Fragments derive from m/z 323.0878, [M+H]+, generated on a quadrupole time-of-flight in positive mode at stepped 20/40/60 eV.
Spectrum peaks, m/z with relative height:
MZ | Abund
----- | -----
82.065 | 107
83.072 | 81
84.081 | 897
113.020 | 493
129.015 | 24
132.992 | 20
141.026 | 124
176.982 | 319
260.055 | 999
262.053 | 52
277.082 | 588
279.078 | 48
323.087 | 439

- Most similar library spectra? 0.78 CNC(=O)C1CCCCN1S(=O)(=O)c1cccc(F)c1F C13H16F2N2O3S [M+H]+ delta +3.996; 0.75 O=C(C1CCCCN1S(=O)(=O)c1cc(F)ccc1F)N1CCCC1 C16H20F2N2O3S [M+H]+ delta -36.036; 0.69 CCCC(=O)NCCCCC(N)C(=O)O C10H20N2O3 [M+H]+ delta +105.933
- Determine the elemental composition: C12H16F2N2O4S
- What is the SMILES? NCCCCC(NS(=O)(=O)c1cccc(F)c1F)C(=O)O
- Which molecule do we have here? (2S)-6-amino-2-(2,3-difluorobenzenesulfonamido)hexanoic acid
